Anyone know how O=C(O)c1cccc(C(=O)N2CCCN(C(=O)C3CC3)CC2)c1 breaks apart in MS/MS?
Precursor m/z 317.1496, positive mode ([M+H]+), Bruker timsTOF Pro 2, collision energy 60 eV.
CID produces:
large (> 30 %) at m/z 149.0251 [C8H5O3+], 121.0288 [C7H5O2+].
medium (5–30 %) at m/z 133.0291 [C8H5O2+], 105.0338 [C7H5O+], 93.0338 [C6H5O+], 77.0387 [C6H5+].
small (≤ 5 %) at m/z 103.0183 [C7H3O+], 75.0230 [C6H3+].
